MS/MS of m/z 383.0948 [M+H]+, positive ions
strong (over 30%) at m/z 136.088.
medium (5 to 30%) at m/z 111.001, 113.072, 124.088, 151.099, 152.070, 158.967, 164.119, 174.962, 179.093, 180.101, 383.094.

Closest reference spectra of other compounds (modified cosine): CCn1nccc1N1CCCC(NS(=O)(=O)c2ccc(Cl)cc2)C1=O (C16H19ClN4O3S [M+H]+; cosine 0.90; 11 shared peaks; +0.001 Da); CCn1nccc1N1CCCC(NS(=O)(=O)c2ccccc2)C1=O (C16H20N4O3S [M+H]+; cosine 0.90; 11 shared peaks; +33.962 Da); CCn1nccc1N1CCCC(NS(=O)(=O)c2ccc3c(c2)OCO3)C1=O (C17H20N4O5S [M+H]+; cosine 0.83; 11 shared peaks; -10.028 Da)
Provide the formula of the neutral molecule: C16H19ClN4O3S
Proposed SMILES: CCn1nccc1N1CCCC(NS(=O)(=O)c2cccc(Cl)c2)C1=O
Instrument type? Bruker timsTOF Pro 2
Which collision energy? 40 eV
Collision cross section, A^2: 187.0
